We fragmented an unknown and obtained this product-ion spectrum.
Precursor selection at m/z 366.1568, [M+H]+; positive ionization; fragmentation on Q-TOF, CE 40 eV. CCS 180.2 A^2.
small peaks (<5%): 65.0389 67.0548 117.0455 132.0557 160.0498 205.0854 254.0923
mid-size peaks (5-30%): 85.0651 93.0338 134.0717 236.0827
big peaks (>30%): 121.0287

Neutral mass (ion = [M+H]+): 366.1568 - 1.0073 = 365.1495 Da.
73 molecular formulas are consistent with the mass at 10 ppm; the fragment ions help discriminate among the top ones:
C10H21FN9O3P +1.7 ppm, 100%
C19H19N5O3 +2.0 ppm, 100%
C13H20N9O2P +4.8 ppm, 100%
Tie-break: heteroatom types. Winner C19H19N5O3 (+2.0 ppm, RDBE 13); runner-up C13H20N9O2P needs more element kinds.
Reading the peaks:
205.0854 C12H13O3+, loss of C7H7N5
121.0287 C7H5O2+, loss of C12H15N5O
93.0338 C6H5O+, loss of C13H15N5O2
85.0651 C5H9O+, loss of C14H11N5O2
67.0548 C5H7+, loss of C14H13N5O3
Final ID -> O=C(Nc1cccc(-n2cnnn2)c1)c1ccc(OCC2CCCO2)cc1 | C19H19N5O3
Because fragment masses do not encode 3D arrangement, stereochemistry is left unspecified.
